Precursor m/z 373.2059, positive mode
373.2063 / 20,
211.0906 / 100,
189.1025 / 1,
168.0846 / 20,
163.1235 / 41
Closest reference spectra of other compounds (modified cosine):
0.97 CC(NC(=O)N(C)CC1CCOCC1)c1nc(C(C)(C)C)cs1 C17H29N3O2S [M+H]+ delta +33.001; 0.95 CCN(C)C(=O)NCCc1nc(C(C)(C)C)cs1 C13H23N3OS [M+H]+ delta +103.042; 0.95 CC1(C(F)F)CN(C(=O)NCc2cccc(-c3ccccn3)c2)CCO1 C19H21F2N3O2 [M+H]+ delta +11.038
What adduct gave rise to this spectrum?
[M+H]+
Neutral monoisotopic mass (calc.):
372.1984
What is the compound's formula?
C20H28N4OS
What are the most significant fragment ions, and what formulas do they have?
211.0906 C10H15N2OS+; 168.0846 C9H14NS+; 163.1235 C10H15N2+
Compound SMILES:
CC(NC(=O)N1CCC(c2ccncc2)CC1)c1nc(C(C)(C)C)cs1
Structure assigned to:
N-[1-(4-tert-butyl-1,3-thiazol-2-yl)ethyl]-4-(pyridin-4-yl)piperidine-1-carboxamide
MS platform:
Bruker timsTOF Pro 2
CE:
20 eV
Collision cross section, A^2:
198.2
